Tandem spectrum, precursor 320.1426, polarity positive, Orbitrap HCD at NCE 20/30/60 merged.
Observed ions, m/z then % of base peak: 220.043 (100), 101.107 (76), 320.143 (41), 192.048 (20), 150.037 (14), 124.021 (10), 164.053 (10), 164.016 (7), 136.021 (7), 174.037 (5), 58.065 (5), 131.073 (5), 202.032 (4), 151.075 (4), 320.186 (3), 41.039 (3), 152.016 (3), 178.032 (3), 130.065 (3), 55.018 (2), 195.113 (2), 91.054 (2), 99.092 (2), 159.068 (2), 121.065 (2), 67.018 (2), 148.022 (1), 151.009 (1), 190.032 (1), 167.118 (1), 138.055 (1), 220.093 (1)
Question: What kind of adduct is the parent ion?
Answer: [M+H]+
Question: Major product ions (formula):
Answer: 220.043 C11H10NO2S+; 192.048 C10H10NOS+; 164.053 C9H10NS+; 164.016 C8H6NOS+; 150.037 C8H8NS+; 136.021 C7H6NS+; 124.021 C6H6NS+; 101.107 C5H13N2+
Question: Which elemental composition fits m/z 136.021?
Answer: C7H6NS+
Question: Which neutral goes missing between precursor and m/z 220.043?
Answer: C5H12N2
Question: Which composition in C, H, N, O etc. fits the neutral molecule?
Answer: C16H21N3O2S
Question: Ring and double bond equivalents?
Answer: 8
Question: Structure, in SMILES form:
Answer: CN1CCN(C(=O)CC2CSc3ccccc3NC2=O)CC1
